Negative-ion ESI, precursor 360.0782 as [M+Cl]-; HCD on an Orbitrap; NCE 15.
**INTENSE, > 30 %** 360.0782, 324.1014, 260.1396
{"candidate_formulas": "C17H16ClN5 (-1.9 ppm), C14H19N3O4S (-2.5 ppm), C14H25ClFNS2 (-4.0 ppm), C14H16F5NO2 (-4.1 ppm); 28 CHNOPSFCl formulas within 5 ppm", "formula": "C14H19N3O4S", "precursor_ion": "C14H19ClN3O4S-", "fragments": "324.1014 C14H18N3O4S-, 260.1396 C14H18N3O2-", "rdbe": "7", "smiles": "CN1c2ccc(NC(=O)C3CCOCC3)cc2N(C)S1(=O)=O"}
